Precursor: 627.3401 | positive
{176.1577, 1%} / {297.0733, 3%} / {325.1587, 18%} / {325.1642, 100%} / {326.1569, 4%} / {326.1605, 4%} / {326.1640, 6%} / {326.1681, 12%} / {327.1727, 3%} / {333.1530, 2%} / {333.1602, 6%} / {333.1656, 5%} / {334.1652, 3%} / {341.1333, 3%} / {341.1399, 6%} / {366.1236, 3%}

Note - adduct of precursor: [2M+Na]+. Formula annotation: C16H22N4O2. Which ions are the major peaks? 325.1642 C16H22N4NaO2+. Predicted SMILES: NC(=O)c1cc(N2CCN(CC3CCCC3)C(=O)C2)ccn1. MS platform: Bruker timsTOF Pro 2. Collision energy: 20 eV. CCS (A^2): 245.2.
